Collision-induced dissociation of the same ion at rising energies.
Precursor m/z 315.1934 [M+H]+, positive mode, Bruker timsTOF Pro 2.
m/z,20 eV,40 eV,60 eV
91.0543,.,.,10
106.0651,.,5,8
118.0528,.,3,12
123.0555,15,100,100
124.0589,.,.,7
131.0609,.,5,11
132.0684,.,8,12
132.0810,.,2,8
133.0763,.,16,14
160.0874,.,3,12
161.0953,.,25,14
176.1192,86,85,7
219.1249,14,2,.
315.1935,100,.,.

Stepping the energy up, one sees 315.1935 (C16H23N6O+) lose its lead to 123.0555 (C6H7N2O+).
Interpreted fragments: 219.1249 C11H15N4O+; 176.1192 C10H14N3+; 160.0874 C9H10N3+; 133.0763 C8H9N2+; 132.0684 C8H8N2+; 131.0609 C8H7N2+; 123.0555 C6H7N2O+; 118.0528 C7H6N2+
Determine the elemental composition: C16H22N6O
Proposed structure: Cc1nn(C)cc1C(=O)N1CCCC1c1ccc(N(C)C)nn1
